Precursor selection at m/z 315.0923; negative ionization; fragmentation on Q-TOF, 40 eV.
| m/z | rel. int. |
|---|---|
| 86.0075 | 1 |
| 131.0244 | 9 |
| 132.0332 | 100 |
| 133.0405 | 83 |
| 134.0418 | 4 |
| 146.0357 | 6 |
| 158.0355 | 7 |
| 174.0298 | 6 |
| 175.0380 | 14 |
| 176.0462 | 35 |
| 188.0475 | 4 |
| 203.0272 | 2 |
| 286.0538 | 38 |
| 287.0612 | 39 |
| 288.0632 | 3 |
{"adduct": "[M-H]-", "formula": "C15H16N4O2S", "smiles": "c1nc(C)sc1CNC(=O)c1ccc2[nH]c(OCC)nc2c1"}
